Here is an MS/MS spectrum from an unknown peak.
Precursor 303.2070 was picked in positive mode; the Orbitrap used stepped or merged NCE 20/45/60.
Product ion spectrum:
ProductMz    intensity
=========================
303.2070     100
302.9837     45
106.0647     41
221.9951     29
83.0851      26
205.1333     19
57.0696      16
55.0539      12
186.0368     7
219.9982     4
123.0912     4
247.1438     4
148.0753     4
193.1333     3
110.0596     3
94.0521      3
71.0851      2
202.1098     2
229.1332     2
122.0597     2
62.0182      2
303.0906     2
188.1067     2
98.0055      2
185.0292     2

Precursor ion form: [M+H]+. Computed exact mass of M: 302.1994. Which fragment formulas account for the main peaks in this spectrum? 205.1333 C12H17N2O+; 106.0647 C7H8N+; 83.0851 C6H11+; 57.0696 C4H9+; 55.0539 C4H7+. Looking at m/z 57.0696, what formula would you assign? C4H9+. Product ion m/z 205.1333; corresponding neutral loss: C6H10O. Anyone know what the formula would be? C18H26N2O2. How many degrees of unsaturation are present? 7. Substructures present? amide, lactam, benzene ring. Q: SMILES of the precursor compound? CC(C)(C)CC(=O)Nc1ccc(N2CCCCC2=O)c(C)c1. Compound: 3,3-dimethyl-N-[3-methyl-4-(2-oxopiperidin-1-yl)phenyl]butanamide.
